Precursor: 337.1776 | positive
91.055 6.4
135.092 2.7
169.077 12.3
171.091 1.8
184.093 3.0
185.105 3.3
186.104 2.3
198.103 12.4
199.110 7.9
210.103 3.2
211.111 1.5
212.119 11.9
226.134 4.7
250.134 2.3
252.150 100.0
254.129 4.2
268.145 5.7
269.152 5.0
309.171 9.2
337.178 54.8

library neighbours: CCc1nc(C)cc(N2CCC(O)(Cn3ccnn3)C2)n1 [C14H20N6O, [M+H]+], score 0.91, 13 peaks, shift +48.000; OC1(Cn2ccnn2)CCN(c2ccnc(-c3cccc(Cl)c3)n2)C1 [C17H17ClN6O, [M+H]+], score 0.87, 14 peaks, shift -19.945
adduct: [M+H]+
neutral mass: 336.1699
formula: C18H20N6O
precursor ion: C18H21N6O+
rdbe: 12
smiles: OC1(Cn2ccnn2)CCN(c2ccnc(Cc3ccccc3)n2)C1
instrument: Bruker timsTOF Pro 2
collision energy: stepped 20/40/60 eV
ccs: 184.6
